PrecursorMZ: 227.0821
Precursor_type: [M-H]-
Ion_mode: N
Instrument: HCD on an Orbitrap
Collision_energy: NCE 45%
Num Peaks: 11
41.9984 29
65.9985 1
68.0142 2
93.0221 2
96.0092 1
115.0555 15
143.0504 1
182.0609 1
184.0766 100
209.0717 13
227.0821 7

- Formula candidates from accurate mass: C10H16ClF3 (+0.5 ppm), C8H13ClN6 (+1.6 ppm), C13H12N2O2 (-2.2 ppm), C5H14ClFN6O (-3.5 ppm), C8H12F4N2O (+3.5 ppm); 6 CHNOPSFCl formulas within 5 ppm
- Which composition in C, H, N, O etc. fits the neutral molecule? C13H12N2O2
- What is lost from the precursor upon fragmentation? H2O (water) to 209.0717, CHNO (isocyanic acid) to 184.0766
- Compound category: Pyridines and derivatives / Pyridinecarboxylic acids and derivatives
- NPClassifier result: Alkaloids / Nicotinic acid alkaloids
- What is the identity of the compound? Aspernigrin A
- Proposed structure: NC(=O)c1c[nH]c(Cc2ccccc2)cc1=O
